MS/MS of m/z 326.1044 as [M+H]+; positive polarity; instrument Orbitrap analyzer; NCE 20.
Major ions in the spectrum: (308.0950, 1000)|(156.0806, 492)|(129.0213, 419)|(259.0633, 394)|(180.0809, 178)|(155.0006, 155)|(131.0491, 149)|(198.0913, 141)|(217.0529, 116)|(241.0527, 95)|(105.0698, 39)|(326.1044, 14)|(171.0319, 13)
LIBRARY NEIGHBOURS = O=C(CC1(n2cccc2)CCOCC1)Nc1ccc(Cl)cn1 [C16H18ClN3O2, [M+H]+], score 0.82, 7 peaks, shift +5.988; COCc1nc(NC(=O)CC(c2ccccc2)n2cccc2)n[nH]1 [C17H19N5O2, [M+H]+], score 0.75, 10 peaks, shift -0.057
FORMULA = C18H16ClN3O
GROUPS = amide, benzene ring, pyridine, aryl chloride
SMILES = O=C(CC(c1ccccc1)n1cccc1)Nc1ccc(Cl)cn1
